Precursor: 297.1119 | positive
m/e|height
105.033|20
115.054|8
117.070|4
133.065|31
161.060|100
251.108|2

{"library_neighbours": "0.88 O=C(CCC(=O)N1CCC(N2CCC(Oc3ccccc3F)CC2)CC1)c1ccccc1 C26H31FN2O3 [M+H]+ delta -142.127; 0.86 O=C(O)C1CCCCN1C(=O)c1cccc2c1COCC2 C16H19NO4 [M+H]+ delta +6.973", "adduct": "[M+H]+", "candidate_formulas": "C8H14F2N6O4 (+0.6 ppm), C18H16O4 (-0.8 ppm), C10H20N2O6S (+1.4 ppm), C13H19F3O2S (-3.9 ppm), C15H17FO5 (-4.7 ppm); 24 CHNOPSFCl formulas within 5 ppm", "formula": "C18H16O4", "precursor_ion": "C18H17O4+", "smiles": "c1cc2c(cc1C(=O)CCC(=O)c1ccccc1)OCCO2", "name": "Dalosirvat", "instrument": "Orbitrap ID-X", "collision_energy": "NCE 30%"}
